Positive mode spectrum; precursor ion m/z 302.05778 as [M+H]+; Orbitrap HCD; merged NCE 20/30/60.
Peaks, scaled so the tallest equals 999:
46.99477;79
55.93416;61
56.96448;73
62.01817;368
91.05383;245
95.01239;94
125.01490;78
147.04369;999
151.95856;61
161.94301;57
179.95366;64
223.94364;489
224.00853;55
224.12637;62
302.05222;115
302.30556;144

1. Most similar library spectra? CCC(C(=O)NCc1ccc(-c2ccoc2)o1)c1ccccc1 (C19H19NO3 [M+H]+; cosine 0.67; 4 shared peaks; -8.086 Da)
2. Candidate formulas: C16H12ClNO3 (-0.2 ppm), C9H11F4N3O2S (-1.0 ppm), C14H8FN3O4 (+2.1 ppm); 28 CHNOPSFCl formulas within 5 ppm
3. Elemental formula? C16H12ClNO3
4. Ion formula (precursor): C16H13ClNO3+
5. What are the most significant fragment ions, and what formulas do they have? 147.04369 C9H7O2+, 125.01490 C7H6Cl+, 91.05383 C7H7+
6. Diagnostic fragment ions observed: 125.01490 = chlorobenzyl
7. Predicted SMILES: O=C(NCc1ccc(-c2ccco2)o1)c1ccccc1Cl
